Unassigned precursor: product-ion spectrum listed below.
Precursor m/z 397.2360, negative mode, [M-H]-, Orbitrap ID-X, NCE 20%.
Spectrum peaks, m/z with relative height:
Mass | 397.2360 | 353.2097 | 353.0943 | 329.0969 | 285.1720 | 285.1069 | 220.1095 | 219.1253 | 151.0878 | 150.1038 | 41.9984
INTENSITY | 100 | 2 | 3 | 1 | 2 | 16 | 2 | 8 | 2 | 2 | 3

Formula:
C21H30N6O2
Any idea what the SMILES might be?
Cc1cc(N2CCN(C(=O)c3n[nH]c4c3CC(C)OC4C)CC2)nc(C(C)C)n1
